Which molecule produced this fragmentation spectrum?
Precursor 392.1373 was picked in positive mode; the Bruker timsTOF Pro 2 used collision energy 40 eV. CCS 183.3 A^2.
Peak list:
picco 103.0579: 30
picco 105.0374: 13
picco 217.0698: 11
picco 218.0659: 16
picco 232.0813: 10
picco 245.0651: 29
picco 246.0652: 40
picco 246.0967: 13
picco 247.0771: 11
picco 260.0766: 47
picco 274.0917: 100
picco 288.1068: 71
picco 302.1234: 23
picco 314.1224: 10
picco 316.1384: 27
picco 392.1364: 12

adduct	[M+H]+
formula	C15H20F3N5O2S
smiles	CCOc1cc(CN2CCS(=O)CC(C)C2)nc2nc(C(F)(F)F)nn12
